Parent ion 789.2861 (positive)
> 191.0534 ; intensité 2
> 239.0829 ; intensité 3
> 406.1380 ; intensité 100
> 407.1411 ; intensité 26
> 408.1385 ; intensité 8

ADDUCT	[2M+Na]+
FORMULA	C18H23F2N3O2S
RDBE	8
SMILES	Cc1nn(C(C)(C)C)c(C)c1S(=O)(=O)N1CCCc2ccc(F)c(F)c21
INSTRUMENT	Bruker timsTOF Pro 2
COLLISION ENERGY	40 eV
CCS	277.6
